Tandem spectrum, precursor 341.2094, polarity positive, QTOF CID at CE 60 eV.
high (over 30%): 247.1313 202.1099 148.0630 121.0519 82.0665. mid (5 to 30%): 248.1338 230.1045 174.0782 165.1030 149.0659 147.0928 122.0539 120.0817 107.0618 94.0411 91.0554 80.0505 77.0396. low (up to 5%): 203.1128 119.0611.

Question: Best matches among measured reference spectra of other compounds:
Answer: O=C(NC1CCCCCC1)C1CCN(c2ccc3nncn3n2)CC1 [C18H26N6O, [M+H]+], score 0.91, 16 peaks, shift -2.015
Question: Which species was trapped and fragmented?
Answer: [M+H]+
Question: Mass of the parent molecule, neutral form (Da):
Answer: 340.2012
Question: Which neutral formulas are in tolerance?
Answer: C15H33O6P (+1.9 ppm), C18H24N6O (+2.8 ppm), C13H24F4N6 (+6.7 ppm); 33 CHNOPSFCl formulas within 10 ppm
Question: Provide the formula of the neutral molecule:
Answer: C18H24N6O
Question: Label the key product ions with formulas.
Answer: 247.1313 C11H15N6O+; 148.0630 C6H6N5+; 121.0519 C5H5N4+
Question: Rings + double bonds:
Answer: 10
Question: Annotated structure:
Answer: O=C(NC(C1CC1)C1CC1)C1CCN(c2ccc3nncn3n2)CC1
